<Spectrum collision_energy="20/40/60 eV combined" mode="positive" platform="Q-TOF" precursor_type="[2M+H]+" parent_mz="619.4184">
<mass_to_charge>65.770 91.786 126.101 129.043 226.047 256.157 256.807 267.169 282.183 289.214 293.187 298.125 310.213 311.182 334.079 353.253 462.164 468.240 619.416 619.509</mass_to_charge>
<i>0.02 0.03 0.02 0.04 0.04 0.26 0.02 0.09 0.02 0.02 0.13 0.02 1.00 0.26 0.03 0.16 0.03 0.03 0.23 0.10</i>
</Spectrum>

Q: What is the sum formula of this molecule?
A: C16H27N3O3
Q: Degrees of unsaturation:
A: 5
Q: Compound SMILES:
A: CC1(C)CN(C(=O)C2(C3(O)CNC3)CCC2)CC2(CNC2)O1
